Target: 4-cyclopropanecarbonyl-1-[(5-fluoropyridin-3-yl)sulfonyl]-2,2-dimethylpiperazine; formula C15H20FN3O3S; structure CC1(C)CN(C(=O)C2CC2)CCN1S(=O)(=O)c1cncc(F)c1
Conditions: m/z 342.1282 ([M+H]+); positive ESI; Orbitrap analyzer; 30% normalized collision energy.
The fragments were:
       mz    height       ion
-----------------------------
   69.033      1.00    C4H5O+
  166.123      0.05 C10H16NO+
  274.102      0.53 C11H17FN3O2S+
  300.107      0.04
  342.127      0.05 C15H21FN3O3S+
